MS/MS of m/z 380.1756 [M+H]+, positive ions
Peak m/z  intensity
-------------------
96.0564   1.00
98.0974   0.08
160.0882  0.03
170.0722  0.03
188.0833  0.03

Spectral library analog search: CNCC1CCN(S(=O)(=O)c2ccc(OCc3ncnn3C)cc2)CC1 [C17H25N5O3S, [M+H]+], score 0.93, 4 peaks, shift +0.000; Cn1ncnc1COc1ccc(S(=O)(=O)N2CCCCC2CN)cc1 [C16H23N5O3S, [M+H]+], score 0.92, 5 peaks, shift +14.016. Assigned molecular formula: C17H25N5O3S. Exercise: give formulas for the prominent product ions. 188.0833 C10H10N3O+, 160.0882 C9H10N3+, 98.0974 C6H12N+, 96.0564 C4H6N3+. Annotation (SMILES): CC1CCCN(S(=O)(=O)c2ccc(OCc3ncnn3C)cc2)C1CN. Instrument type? Bruker timsTOF Pro 2. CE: 60 eV. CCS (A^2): 191.8.
